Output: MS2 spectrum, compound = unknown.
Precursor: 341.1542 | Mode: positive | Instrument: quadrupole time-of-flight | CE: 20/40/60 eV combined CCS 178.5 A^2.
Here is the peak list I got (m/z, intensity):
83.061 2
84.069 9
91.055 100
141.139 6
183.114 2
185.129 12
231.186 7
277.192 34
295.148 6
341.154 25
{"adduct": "[M+H]+", "formula": "C16H24N2O4S", "name": "2-(4-phenylmethanesulfonylpiperazin-1-yl)pentanoic acid", "smiles": "CCCC(C(=O)O)N1CCN(S(=O)(=O)Cc2ccccc2)CC1"}
